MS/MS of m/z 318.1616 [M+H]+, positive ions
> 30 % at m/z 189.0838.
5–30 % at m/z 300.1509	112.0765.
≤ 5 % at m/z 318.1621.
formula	C17H20FN3O2
fragments	300.1509 C17H19FN3O+; 189.0838 C11H10FN2+; 112.0765 C6H10NO+
smiles	CC(NC(=O)C1CC(C)(O)C1)c1ccc(-n2cccn2)c(F)c1
name	N-[(1R)-1-[3-fluoro-4-(1H-pyrazol-1-yl)phenyl]ethyl]-3-hydroxy-3-methylcyclobutane-1-carboxamide
instrument	Bruker timsTOF Pro 2
collision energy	20 eV
ccs	165.0
